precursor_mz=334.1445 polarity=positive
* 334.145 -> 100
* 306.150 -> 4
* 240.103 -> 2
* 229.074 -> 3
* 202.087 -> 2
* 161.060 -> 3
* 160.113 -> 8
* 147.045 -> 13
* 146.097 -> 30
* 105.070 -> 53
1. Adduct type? [M+H]+
2. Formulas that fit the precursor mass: C21H19NO3 (+2.2 ppm), C12H22F3NO6 (-8.1 ppm), C15H24ClNO5 (+8.8 ppm); 54 CHNOPSFCl formulas within 10 ppm
3. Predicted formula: C21H19NO3
4. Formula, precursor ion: C21H20NO3+
5. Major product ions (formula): 306.150 C20H20NO2+, 160.113 C11H14N+, 147.045 C9H7O2+, 146.097 C10H12N+, 105.070 C8H9+
6. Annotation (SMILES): Cc1ccc(CN(C(=O)c2cc(=O)c3ccccc3o2)C2CC2)cc1
7. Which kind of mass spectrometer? Bruker timsTOF Pro 2
8. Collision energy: 20 eV
9. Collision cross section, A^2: 180.5
